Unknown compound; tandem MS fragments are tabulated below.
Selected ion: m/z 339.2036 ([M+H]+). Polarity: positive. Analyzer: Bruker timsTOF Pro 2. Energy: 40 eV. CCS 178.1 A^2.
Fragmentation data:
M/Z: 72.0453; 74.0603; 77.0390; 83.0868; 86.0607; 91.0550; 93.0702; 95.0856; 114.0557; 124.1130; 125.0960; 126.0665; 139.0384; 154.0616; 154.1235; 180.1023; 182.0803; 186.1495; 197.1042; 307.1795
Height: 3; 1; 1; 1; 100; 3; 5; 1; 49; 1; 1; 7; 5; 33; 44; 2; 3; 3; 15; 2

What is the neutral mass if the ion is [M+H]+? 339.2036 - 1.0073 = 338.1963 Da.
Filtering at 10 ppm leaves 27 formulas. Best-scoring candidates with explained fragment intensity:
C14H31N2O5P -2.2 ppm, 93%
C16H26N4O4 +2.7 ppm, 100%
C10H27N8O3P +5.8 ppm, 86%
Assigned: C16H26N4O4; ppm error +2.7; rings + double bonds 6.
My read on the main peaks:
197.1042 C8H13N4O2+, loss of C8H14O2
154.1235 C9H16NO+, loss of C7H11N3O3
154.0616 C6H8N3O2+, loss of C10H19NO2
126.0665 C5H8N3O+, loss of C11H19NO3
114.0557 C5H8NO2+, loss of C11H19N3O2
93.0702 C7H9+, loss of C9H18N4O4
86.0607 C4H8NO+, loss of C12H19N3O3
Substructures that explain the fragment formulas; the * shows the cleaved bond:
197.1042 *CCN(*)C(=O)Nc1cn(C)nc1OC
154.1235 *C1CCCC1C1COCCN1*
154.0616 *C(=O)Nc1cn(C)nc1OC
126.0665 *Nc1cn(C)nc1OC
Identified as N-(3-methoxy-1-methyl-1H-pyrazol-4-yl)-3-(2-methoxycyclopentyl)morpholine-4-carboxamide (C16H26N4O4); SMILES: COc1nn(C)cc1NC(=O)N1CCOCC1C1CCCC1OC
